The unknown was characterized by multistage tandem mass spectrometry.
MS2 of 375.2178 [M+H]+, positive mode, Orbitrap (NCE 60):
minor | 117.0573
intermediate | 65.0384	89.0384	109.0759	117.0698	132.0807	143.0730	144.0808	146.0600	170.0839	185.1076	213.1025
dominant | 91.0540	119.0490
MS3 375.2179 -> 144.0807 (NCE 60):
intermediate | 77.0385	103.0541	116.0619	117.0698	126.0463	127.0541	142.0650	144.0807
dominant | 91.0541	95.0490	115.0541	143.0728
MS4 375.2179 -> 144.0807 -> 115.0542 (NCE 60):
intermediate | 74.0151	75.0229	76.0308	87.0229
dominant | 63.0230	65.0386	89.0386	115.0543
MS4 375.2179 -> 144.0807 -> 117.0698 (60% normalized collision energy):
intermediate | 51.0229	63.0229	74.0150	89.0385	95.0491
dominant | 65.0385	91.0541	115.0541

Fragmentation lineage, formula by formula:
C23H27N4O+ -(C13H17N3O)-> C10H10N+ -(CH3N)-> C9H7+
C23H27N4O+ -(C13H17N3O)-> C10H10N+ -(CHN)-> C9H9+
Q: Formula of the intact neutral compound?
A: C23H26N4O
Q: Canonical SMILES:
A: Cc1cc(C)n(Cc2cccc(C(=O)N3CC(N)C(c4ccccc4)C3)c2)n1
